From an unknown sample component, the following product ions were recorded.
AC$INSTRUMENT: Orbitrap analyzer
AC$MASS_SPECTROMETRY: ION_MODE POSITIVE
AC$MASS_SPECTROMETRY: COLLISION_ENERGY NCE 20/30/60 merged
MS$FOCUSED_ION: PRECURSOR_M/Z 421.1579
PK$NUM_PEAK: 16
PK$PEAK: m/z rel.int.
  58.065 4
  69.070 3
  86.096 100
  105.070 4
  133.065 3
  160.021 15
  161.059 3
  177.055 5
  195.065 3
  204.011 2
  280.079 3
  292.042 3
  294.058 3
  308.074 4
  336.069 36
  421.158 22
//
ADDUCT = [M+H]+
NEUTRAL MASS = 420.1508
PRECURSOR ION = C24H25N2O3S+
FRAGMENTS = 336.069 C19H14NO3S+, 308.074 C18H14NO2S+, 86.096 C5H12N+, 58.065 C3H8N+
NEUTRAL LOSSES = C5H11N (piperidine) to 336.069
FORMULA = C24H24N2O3S
RDBE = 14
CLASS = Organoheterocyclic compounds > Benzopyrans > 1-benzopyrans
GROUPS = phenol; tertiary amine; benzene ring; piperidine; thiazole
SMILES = CCc1cc2c(=O)c(-c3nc4ccccc4s3)coc2c(CN2CCCCC2)c1O
NAME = SZL P1-41
